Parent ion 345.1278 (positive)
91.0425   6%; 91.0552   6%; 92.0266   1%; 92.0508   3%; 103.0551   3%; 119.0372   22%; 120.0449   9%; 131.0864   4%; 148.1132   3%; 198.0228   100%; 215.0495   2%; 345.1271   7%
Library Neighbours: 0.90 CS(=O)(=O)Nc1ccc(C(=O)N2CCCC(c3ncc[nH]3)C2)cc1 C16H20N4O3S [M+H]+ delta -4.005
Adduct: [M+H]+
Candidate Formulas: C10H19ClF6N4 (+0.8 ppm), C18H20N2O3S (+3.1 ppm), C16H22F2N2S2 (+3.7 ppm), C13H20F4N2O2S (+6.9 ppm); 79 CHNOPSFCl formulas within 10 ppm
Formula: C18H20N2O3S
Fragments: 198.0228 C8H8NO3S+; 120.0449 C7H6NO+; 119.0372 C7H5NO+
Smiles: C1(CNC(=O)c2ccc(NS(C)(=O)=O)cc2)(c2ccccc2)CC1
Name: 4-methanesulfonamido-N-[(1-phenylcyclopropyl)methyl]benzamide
Instrument: Bruker timsTOF Pro 2
Collision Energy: 20/40/60 eV combined
Ccs: 187.9
